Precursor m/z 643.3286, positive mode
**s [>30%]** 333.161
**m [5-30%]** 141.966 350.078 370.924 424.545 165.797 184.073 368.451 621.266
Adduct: [2M+Na]+
Formula: C19H22N2O2
Precursor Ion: C38H44N4NaO4+
Smiles: O=C(c1cc[nH]c(=O)c1)N1CCC(CCc2ccccc2)CC1
Instrument: Bruker timsTOF Pro 2
Collision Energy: 20/40/60 eV combined
Ccs: 279.6
